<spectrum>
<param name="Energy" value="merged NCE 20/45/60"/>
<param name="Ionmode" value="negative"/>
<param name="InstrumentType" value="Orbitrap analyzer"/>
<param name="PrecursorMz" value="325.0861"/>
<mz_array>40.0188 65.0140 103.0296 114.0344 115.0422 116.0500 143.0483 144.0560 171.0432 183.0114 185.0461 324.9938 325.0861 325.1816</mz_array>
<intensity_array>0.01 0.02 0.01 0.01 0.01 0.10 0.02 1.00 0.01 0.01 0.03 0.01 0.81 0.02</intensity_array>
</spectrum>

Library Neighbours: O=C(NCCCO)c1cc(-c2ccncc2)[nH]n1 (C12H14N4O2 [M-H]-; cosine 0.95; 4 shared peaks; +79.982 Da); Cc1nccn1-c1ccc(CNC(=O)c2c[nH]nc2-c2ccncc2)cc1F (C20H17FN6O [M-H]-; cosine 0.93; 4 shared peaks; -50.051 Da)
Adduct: [M-H]-
Candidate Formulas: C17H15ClN4O (-0.2 ppm), C16H15N4O2P (+0.3 ppm), C13H20ClFO6 (+0.4 ppm), C12H12F2N6O3 (-1.6 ppm), C11H19FN2O6S (-4.3 ppm); 37 CHNOPSFCl formulas within 5 ppm
Formula: C17H15ClN4O
Fragments: 144.0560 C8H6N3-; 116.0500 C8H6N-
Groups: amide, benzene ring, pyridine, pyrazole, aryl chloride
Smiles: CC(NC(=O)c1cn[nH]c1-c1cccnc1)c1ccc(Cl)cc1
